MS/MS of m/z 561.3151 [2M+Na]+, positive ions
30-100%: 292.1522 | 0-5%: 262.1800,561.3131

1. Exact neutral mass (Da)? 269.1627
2. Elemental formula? C14H23NO4
3. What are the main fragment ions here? 292.1522 C14H23NNaO4+
4. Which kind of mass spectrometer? Bruker timsTOF Pro 2
5. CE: 20 eV
6. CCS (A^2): 227.8
